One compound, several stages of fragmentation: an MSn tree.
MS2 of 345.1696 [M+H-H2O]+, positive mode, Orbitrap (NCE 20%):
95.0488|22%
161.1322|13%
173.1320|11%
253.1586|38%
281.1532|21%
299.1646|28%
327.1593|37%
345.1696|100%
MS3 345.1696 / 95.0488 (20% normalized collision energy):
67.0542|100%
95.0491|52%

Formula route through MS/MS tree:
C20H25O5+, minus C14H18O4 gives C6H7O+
Molecular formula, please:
C20H26O6
Identify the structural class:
Lipids and lipid-like molecules > Prenol lipids > Terpene lactones
Which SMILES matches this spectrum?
CC1CC(O)C23COC(O)C2CCCC3C12CC(c1ccoc1)OC2=O
Compound:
Teukotschyn
Genus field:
Teucrium
